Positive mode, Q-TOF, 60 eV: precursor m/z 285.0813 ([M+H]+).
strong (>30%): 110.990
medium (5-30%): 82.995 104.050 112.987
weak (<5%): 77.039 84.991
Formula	C14H12N4OS
Groups	amide, benzene ring, thiophene
Smiles	O=C(NCc1nc(-c2ccccc2)n[nH]1)c1cccs1
